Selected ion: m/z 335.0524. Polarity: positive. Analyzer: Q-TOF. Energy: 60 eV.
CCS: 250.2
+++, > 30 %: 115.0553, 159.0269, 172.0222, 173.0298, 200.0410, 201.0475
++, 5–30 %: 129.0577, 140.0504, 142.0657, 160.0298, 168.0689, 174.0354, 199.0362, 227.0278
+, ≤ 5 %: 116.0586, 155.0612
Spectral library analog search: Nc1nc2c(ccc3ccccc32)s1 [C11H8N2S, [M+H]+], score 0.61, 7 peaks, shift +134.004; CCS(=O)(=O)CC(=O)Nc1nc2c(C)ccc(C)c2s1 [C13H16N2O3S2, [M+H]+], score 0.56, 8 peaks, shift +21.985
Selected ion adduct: [M+H]+
Formulas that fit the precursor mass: C15H14N2O3S2 (+1.6 ppm), C12H10ClF3N4O2 (+2.1 ppm), C11H10F3N4O3P (+2.6 ppm), C16H7FN6S (+4.3 ppm), C12H10N6O4S (-9.9 ppm); 111 CHNOPSFCl formulas within 10 ppm
Formula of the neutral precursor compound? C15H14N2O3S2
Label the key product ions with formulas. 227.0278 C12H7N2OS+
Which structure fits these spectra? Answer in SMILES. CCS(=O)(=O)CC(=O)Nc1nc2c(ccc3ccccc32)s1
Which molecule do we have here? 2-(ethanesulfonyl)-N-{naphtho[1,2-d][1,3]thiazol-2-yl}acetamide
